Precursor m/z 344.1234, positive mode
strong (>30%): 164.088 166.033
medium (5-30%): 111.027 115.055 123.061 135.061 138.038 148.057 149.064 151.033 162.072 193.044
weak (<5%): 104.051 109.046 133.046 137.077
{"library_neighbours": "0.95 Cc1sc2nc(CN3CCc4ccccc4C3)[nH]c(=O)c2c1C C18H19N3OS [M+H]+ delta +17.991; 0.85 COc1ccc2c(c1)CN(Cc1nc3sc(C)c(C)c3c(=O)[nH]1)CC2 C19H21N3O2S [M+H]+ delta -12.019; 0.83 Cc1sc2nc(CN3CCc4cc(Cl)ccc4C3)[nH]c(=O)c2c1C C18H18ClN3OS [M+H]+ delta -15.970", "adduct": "[M+H]+", "formula": "C18H18FN3OS", "diagnostic_ions": "109.046 = fluorobenzyl", "smiles": "Cc1sc2nc(CN3CCc4ccc(F)cc4C3)[nH]c(=O)c2c1C", "instrument": "Bruker timsTOF Pro 2", "collision_energy": "60 eV", "ccs": "182.8"}
